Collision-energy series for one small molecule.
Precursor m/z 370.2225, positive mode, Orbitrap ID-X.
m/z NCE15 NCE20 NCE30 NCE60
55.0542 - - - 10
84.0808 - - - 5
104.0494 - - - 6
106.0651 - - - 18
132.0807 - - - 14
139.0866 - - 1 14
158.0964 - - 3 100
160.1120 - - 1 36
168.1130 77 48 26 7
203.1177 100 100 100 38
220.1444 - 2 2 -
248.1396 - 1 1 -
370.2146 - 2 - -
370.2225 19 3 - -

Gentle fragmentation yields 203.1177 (C12H15N2O+) as the main ion, while stronger fragmentation makes 158.0964 (C11H12N+) the main ion.
Ion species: [M+H]+
Peak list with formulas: 203.1177 C12H15N2O+; 168.1130 C8H14N3O+; 160.1120 C11H14N+; 158.0964 C11H12N+; 139.0866 C7H11N2O+; 132.0807 C9H10N+; 106.0651 C7H8N+
What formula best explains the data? C20H27N5O2
Compound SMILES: Cc1noc(C2CCCN(C(=O)NCC3CCN(c4ccccc4)C3)C2)n1
